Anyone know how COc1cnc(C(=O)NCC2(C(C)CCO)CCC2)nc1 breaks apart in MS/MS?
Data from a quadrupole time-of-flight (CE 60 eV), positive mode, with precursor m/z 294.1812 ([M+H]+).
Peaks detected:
m/z 67.054  3 <C5H7+> / 77.039  4 / 79.055  11 <C6H7+> / 81.070  12 <C6H9+> / 82.029  21 / 95.086  2 <C7H11+> / 109.040  100 <C5H5N2O+> / 127.051  2 / 137.035  5 <C6H5N2O2+>.
Ion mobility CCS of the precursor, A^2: 167.8
